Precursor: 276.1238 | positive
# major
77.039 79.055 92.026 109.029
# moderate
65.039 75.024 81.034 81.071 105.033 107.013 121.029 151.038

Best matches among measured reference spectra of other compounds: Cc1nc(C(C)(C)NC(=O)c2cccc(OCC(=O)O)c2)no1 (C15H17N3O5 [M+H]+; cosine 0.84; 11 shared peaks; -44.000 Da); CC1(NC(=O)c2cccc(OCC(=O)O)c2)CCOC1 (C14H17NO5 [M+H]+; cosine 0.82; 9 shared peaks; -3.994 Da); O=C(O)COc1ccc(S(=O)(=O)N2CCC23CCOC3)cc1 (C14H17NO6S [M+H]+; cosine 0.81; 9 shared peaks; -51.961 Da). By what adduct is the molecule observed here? [M+H]+. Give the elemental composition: C15H17NO4. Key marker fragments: 105.033 = benzoyl; 77.039 = phenyl. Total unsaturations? 8. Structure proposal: O=C(O)COc1cccc(C(=O)NCC2CC=CC2)c1. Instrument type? Bruker timsTOF Pro 2. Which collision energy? 60 eV. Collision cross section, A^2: 165.6.
